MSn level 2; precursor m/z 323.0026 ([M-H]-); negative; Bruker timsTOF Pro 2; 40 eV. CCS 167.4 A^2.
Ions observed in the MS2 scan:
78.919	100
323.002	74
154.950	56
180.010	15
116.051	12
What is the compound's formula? C13H13BrN2O3
Notes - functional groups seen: amide, imide, benzene ring, aryl bromide
SMILES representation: CCN(C(=O)c1ccc(Br)cc1)C1CC(=O)NC1=O
